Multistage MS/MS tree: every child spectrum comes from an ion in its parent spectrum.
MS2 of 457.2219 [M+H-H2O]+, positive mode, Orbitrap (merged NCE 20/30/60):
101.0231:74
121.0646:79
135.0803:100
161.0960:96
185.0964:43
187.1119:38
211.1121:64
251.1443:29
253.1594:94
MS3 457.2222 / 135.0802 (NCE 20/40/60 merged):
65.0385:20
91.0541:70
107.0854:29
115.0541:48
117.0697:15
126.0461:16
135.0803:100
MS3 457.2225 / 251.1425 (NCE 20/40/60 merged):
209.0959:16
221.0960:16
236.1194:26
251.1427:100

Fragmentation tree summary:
C26H33O7+, minus C17H22O6 gives C9H11O+
C26H33O7+, minus C8H14O6 gives C18H19O+
Question: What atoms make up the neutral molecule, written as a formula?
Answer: C26H34O8
Question: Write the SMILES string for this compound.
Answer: CC1CC2C(C(O)CC3(C)C2CCC3(O)C(=O)COC(=O)CCC(=O)O)C2(C)C=CC(=O)C=C12
Question: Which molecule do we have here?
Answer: Methylprednisolone hemisuccinate
